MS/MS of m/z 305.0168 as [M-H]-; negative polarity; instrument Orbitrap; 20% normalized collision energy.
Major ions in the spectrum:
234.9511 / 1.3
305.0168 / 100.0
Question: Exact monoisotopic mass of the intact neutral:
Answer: 306.0241
Question: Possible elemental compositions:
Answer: C11H12ClFN2O3S (-0.1 ppm), C7H2F4N8O2 (+1.3 ppm), C19H8ClFO (-2.3 ppm), C7H10F4N4OS2 (+2.8 ppm); 42 CHNOPSFCl formulas within 5 ppm
Question: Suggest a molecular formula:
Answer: C11H12ClFN2O3S
Question: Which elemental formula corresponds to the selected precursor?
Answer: C11H11ClFN2O3S-
Question: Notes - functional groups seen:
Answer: amide; sulfonamide; benzene ring; pyrrolidine; aryl fluoride; aryl chloride
Question: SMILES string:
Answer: O=C(NS(=O)(=O)N1CCCC1)c1ccc(F)c(Cl)c1
